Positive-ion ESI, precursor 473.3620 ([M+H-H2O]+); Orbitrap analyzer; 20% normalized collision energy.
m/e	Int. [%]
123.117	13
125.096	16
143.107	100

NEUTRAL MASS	490.3658
CANDIDATE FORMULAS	C24H43FN10 (-0.7 ppm), C30H50O5 (-1.1 ppm), C23H47F5N4O (-3.5 ppm), C31H46N4O (-3.8 ppm); 19 CHNOPSFCl formulas within 5 ppm
FORMULA	C30H50O5
FRAGMENTS	143.107 C8H15O2+; 125.096 C8H13O+; 123.117 C9H15+
NP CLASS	Terpenoids > Triterpenoids > Cycloartane triterpenoids
SMILES	CC(C)(O)C1CCC(C)(C2C(O)CC3(C)C4CC(O)C5C(C)(C)C(O)CCC56CC46CCC23C)O1
NAME	Cycloastragenol
REPORTED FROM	Astragalus dissectus, Astragalus mongholicus and 19 more
